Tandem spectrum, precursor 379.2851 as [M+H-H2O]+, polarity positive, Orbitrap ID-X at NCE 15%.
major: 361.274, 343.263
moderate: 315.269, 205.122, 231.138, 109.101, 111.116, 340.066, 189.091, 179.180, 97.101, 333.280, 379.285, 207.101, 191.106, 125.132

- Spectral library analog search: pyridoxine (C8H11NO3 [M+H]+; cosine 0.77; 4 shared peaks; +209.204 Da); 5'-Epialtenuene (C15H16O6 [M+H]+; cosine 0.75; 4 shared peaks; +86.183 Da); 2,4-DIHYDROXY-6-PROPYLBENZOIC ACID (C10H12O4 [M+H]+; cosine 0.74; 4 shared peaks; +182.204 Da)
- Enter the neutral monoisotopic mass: 396.2876
- Which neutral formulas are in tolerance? C14H34F2N10O (-0.3 ppm), C19H36F4N4 (+2.0 ppm), C23H40O5 (+2.1 ppm), C21H42F2O2S (+2.6 ppm); 13 CHNOPSFCl formulas within 5 ppm
- Molecular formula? C23H40O5
- Total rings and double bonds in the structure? 4
- What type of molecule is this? Diterpenoids
- Compound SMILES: CCC(C)CC(C)CC(CO)CC(C)C=C(C)C=C(CC(C)C(=O)O)C(=O)O
- Title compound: Radiclonic acid
